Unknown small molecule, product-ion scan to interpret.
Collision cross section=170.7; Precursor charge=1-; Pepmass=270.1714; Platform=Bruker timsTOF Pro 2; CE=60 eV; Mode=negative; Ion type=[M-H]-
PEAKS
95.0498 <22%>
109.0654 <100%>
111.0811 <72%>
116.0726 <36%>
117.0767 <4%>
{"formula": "C14H25NO4", "smiles": "CC1CCCC(OCC(=O)NC(C(=O)O)C(C)C)C1"}
